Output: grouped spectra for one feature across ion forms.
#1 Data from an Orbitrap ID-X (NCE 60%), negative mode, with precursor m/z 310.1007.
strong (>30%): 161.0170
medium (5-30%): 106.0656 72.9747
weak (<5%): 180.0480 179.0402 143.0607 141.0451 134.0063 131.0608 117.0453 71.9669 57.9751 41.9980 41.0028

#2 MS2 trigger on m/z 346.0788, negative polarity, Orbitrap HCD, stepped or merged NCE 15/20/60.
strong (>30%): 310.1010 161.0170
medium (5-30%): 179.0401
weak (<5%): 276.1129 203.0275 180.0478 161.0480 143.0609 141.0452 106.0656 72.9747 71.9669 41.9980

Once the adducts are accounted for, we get 311.1080 from 310.1007 as [M-H]-, 311.1094 from 346.0788 as [M+Cl]-.
Formula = C17H17N3OS
Fragments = from the [M+Cl]- precursor, 310.1010 C17H16N3OS-; 106.0656 C7H8N-; 72.9747 C2HOS-
Name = 2-[(1H-benzimidazol-2-ylmethyl)sulfanyl]-N-(4-methylphenyl)acetamide
Smiles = O=C(CSCc1nc2ccccc2[nH]1)Nc1ccc(C)cc1
